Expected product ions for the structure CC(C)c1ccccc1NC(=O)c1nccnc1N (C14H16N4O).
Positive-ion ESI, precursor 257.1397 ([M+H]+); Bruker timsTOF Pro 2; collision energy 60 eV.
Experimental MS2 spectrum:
- >30%: 94.0403 [C4H4N3+], 143.0730 [C10H9N+], 144.0815 [C10H10N+]
- 5-30%: 67.0300, 77.0391 [C6H5+], 91.0545 [C7H7+], 96.0555 [C4H6N3+], 103.0542 [C8H7+], 115.0544 [C9H7+], 120.0814 [C8H10N+], 127.0551, 128.0498 [C9H6N+]
- <5%: 117.0704 [C9H9+], 129.0571 [C9H7N+], 130.0644 [C9H8N+], 142.0661 [C10H8N+]
